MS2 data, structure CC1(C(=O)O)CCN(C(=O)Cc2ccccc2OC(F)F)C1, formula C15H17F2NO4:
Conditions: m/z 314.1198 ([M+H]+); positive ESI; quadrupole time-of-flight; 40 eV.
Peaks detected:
{mz 82.065 abund 11; mz 84.081 abund 100; mz 91.055 abund 14; mz 107.050 abund 5; mz 109.045 abund 14; mz 112.076 abund 88; mz 119.049 abund 4; mz 128.071 abund 4; mz 144.045 abund 4; mz 146.061 abund 8; mz 157.046 abund 8; mz 160.077 abund 78; mz 185.084 abund 27; mz 198.092 abund 4; mz 200.108 abund 53; mz 218.118 abund 27; mz 228.103 abund 11; mz 244.097 abund 5; mz 246.113 abund 17; mz 294.113 abund 6}
CCS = 165.5
